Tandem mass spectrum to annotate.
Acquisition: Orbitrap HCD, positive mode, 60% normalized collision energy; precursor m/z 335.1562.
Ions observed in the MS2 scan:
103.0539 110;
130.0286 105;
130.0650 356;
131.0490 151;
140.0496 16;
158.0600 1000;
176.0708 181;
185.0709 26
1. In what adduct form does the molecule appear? [M+H]+
2. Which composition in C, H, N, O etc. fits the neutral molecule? C18H20F2N2O2
3. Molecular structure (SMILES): Cc1c(C(=O)NC2CCC(C(F)F)CC2)[nH]c(=O)c2ccccc12
